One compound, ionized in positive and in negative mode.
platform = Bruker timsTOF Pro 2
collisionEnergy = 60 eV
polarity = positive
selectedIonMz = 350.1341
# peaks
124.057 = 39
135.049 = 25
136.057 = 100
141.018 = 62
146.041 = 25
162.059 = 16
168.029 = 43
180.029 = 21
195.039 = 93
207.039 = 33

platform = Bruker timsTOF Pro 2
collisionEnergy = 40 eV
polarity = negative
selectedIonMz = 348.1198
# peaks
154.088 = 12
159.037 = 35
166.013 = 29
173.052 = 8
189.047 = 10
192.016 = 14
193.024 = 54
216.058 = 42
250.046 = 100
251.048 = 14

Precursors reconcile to 349.1268 from 350.1341 as [M+H]+; 349.1271 from 348.1198 as [M-H]-.
{"formula": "C17H20FN3O2S", "fragments": "from the [M-H]- precursor, 250.046 C11H9FN3OS-, 193.024 C9H6FN2S-, 192.016 C9H5FN2S-, 154.088 C8H12NO2-", "smiles": "CC(C)(C)CC(=O)NCC(=O)Nc1scnc1-c1ccc(F)cc1"}
